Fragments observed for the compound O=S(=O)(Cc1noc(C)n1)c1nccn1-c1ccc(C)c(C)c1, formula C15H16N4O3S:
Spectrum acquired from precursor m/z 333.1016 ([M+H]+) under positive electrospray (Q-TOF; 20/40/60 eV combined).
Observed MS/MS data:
Intense, >30% | 153.0450; 160.0761; 173.1076; 219.0590; 237.0694; 318.0850; 333.1021
Moderate, 5-30% | 191.0642
